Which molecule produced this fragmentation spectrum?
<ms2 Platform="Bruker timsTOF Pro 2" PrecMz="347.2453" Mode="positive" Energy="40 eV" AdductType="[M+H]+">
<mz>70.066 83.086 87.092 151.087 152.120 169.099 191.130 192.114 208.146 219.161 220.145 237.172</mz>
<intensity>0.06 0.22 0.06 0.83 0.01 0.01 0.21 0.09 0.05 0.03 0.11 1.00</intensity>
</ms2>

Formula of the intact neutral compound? C19H30N4O2. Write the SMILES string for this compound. CC(C)Cc1cc(C(=O)NC2CCN(C(=O)C3CCCCC3)C2)[nH]n1.
